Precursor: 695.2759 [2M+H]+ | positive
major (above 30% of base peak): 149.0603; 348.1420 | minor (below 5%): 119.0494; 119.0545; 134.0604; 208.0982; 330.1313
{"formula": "C19H19F2NO3", "smiles": "COCc1cccc(C(=O)N2CC(O)CC2c2cc(F)ccc2F)c1", "instrument": "Bruker timsTOF Pro 2", "collision_energy": "60 eV", "ccs": "245.5"}
